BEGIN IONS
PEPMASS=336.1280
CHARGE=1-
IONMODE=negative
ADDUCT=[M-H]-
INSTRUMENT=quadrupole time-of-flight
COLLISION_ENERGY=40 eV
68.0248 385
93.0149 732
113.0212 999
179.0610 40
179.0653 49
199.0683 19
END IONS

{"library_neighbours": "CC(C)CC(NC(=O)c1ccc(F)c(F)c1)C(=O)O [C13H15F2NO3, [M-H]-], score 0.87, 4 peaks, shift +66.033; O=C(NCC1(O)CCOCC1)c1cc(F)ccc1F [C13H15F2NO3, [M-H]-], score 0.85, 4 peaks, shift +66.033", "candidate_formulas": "C15H17F2N5O2 (+0.7 ppm), C20H20ClN3 (+2.1 ppm), C12H23F4NO3S (+5.3 ppm), C7H22ClF2N9S (-6.7 ppm); 50 CHNOPSFCl formulas within 10 ppm", "formula": "C15H17F2N5O2", "rdbe": "9", "groups": "amide; benzene ring; aryl fluoride", "smiles": "C(CC(=O)NCCNC(=O)c1ccc(F)cc1F)Cn1cncn1"}
